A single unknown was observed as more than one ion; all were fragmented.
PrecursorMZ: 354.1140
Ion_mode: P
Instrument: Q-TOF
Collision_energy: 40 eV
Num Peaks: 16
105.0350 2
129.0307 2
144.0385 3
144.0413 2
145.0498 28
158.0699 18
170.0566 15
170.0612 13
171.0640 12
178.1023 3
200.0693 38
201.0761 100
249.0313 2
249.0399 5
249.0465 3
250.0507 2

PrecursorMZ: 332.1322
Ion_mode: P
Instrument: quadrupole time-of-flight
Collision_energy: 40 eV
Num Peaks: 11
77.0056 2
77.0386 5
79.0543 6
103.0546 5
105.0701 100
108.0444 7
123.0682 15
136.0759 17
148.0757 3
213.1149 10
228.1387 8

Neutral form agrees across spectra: 331.1248 from 354.1140 as [M+Na]+; 331.1249 from 332.1322 as [M+H]+.
{"formula": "C18H21NO3S", "fragments": "from the [M+H]+ precursor, 136.0759 C8H10NO+; 123.0682 C7H9NO+; 108.0444 C6H6NO+; 105.0701 C8H9+; 79.0543 C6H7+", "smiles": "COc1ccccc1NC(=O)C(C)S(=O)Cc1cccc(C)c1"}
